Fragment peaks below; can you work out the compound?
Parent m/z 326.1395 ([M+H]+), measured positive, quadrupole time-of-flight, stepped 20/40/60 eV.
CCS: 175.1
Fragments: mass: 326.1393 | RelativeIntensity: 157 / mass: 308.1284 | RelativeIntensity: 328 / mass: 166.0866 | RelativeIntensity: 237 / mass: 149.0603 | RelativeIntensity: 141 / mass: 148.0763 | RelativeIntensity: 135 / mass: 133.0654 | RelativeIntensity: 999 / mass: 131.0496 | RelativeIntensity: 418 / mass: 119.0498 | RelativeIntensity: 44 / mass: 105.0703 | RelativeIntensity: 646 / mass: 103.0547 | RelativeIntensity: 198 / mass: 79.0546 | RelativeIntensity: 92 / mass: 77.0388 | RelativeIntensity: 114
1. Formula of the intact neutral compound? C19H19NO4
2. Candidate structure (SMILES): O=C(O)c1ccc(CCNC(=O)C2CCOc3ccccc32)cc1
3. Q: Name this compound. 4-{2-[(3,4-dihydro-2H-1-benzopyran-4-yl)formamido]ethyl}benzoic acid
